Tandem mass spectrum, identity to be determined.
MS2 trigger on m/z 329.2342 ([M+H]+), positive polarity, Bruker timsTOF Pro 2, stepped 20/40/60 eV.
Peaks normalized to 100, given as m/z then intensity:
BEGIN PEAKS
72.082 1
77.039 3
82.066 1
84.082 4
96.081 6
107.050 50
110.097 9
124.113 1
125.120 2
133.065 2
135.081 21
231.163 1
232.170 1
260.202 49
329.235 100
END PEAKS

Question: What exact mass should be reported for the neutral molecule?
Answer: 328.2263
Question: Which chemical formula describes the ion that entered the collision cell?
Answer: C19H29N4O+
Question: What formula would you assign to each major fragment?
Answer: 260.202 C17H26NO+, 135.081 C9H11O+, 110.097 C7H12N+, 107.050 C7H7O+, 96.081 C6H10N+, 84.082 C5H10N+, 77.039 C6H5+
Question: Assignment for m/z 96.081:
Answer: C6H10N+
Question: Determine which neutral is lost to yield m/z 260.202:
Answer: C2H3N3
Question: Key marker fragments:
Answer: 107.050 = hydroxybenzyl, 84.082 = tetrahydropyridinium (piperidine type), 77.039 = phenyl
Question: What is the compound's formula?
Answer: C19H28N4O
Question: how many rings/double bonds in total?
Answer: 8
Question: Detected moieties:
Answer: tertiary amine; benzene ring; piperidine
Question: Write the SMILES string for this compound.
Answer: c1cc(OCC)ccc1CCC1CCN(CCn2cncn2)CC1
